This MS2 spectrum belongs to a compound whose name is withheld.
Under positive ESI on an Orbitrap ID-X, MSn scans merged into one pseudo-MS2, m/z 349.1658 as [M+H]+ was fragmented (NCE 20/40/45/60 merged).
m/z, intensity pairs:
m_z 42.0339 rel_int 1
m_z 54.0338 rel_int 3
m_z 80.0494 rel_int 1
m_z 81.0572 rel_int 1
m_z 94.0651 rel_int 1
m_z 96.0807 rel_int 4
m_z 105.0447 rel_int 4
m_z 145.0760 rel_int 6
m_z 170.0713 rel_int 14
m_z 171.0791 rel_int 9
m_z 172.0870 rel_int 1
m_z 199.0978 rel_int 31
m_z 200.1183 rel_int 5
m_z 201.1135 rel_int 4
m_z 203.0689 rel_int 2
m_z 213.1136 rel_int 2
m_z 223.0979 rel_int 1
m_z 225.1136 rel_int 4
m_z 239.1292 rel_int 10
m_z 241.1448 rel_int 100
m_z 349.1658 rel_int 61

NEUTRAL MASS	348.1586
FORMULA	C20H20N4O2
SMILES	Cc1cc(N(C)CC2COc3ccccc3O2)nc(-c2cccnc2)n1
